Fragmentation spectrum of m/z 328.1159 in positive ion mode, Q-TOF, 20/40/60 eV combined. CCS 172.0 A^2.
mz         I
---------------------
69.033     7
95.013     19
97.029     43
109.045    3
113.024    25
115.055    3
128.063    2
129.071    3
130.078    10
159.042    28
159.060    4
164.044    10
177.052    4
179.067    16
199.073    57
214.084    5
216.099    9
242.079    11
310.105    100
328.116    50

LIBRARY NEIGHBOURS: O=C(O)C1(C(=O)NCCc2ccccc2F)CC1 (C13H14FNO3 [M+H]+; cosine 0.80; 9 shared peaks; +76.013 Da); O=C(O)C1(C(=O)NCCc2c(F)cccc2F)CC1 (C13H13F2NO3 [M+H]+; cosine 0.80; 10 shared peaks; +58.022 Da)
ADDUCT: [M+H]+
NEUTRAL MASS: 327.1082
CANDIDATE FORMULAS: C11H22FN3O3S2 (-0.1 ppm), C16H16F3NO3 (+1.2 ppm), C15H22NO3PS (+8.6 ppm); 54 CHNOPSFCl formulas within 10 ppm
FORMULA: C16H16F3NO3
FRAGMENTS: 310.105 C16H15F3NO2+, 199.073 C11H10F3+, 159.042 C8H6F3+, 113.024 C5H5O3+, 97.029 C5H5O2+
RDBE: 8
SMILES: O=C(O)C1(C(=O)N2CCC(c3cccc(C(F)(F)F)c3)C2)CC1
